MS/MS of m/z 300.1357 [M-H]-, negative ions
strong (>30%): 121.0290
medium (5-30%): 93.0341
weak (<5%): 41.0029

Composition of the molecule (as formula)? C16H19N3O3
Major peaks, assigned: 121.0290 C7H5O2-, 93.0341 C6H5O-
Tentative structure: CC(C)n1cc(C(=O)N2CCOc3cc(O)ccc3C2)cn1
Instrument: Orbitrap ID-X
CE: 60% (normalized)
